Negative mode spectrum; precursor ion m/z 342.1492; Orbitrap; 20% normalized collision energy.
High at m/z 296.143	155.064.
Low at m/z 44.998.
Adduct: [M+HCOO]-
Neutral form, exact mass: 297.1511
Which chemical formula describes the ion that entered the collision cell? C15H24N3O4S-
State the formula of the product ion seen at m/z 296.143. C14H22N3O2S-
Which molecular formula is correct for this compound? C14H23N3O2S
Sum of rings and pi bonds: 5
What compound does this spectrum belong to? 1-(5-tert-butyl-1,3-thiazol-2-yl)-3-(3-hydroxy-2,2-dimethylcyclobutyl)urea
Identify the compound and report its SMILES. CC(C)(C)c1cnc(NC(=O)NC2CC(O)C2(C)C)s1
